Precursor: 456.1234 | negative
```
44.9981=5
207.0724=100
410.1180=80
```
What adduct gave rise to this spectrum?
[M+HCOO]-
Neutral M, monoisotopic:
411.1253
Which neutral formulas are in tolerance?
C21H21N3O4S (-0.2 ppm), C15H20F3N3O7 (-0.3 ppm), C18H28ClF2NOS2 (-4.1 ppm), C23H23Cl2N3 (-4.1 ppm); 90 CHNOPSFCl formulas within 5 ppm
Q: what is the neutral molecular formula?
C21H21N3O4S
Write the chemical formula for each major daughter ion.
410.1180 C21H20N3O4S-, 207.0724 C11H13NOS-, 44.9981 CHO2-
SMILES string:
C(C)CCC(=O)Nc1ccc(SCc2nnc(-c3ccc4c(c3)OCO4)o2)cc1
Give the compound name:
N-[4-({[5-(2H-1,3-BENZODIOXOL-5-YL)-1,3,4-OXADIAZOL-2-YL]METHYL}SULFANYL)PHENYL]PENTANAMIDE
Which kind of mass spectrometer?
Orbitrap ID-X
Collision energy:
NCE 20
